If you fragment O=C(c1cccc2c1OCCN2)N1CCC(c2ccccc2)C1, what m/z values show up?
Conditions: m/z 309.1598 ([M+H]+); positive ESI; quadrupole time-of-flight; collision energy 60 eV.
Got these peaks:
77.039 51 C6H5+
79.055 57 C6H7+
91.055 100 C7H7+
106.030 38 C6H4NO+
106.066 82 C7H8N+
133.053 42 C8H7NO+
134.060 47 C8H8NO+
162.056 77 C9H8NO2+
Ion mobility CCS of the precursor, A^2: 175.1
